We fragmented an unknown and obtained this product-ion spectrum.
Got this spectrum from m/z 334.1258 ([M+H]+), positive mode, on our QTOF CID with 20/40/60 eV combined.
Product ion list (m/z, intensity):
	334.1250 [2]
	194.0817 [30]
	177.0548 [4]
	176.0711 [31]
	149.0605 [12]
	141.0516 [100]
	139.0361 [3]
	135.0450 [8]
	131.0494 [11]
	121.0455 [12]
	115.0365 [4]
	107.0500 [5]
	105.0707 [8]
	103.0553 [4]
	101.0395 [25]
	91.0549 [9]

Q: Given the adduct [M+H]+, what is the neutral mass? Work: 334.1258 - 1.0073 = 333.1185 Da.
62 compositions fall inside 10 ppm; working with C18H17F2NO3 (+2.6 ppm; RDBE 10).
Top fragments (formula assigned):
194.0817 C10H12NO3+, loss of C8H6F2
177.0548 C10H9O3+, loss of C8H9F2N
176.0711 C10H10NO2+, loss of C8H8F2O
141.0516 C8H7F2+, loss of C10H11NO3
131.0494 C9H7O+, loss of C9H11F2NO2
Substructure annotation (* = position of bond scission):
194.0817 *NC(=O)CCc1ccc(C(=O)O)cc1
177.0548 *C(=O)CCc1ccc(C(=O)O)cc1
176.0711 *NC(=O)CCc1ccc(C(*)=O)cc1
141.0516 *C(C)c1ccc(F)c(F)c1
In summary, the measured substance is CC(NC(=O)CCc1ccc(C(=O)O)cc1)c1ccc(F)c(F)c1, of composition C18H17F2NO3.
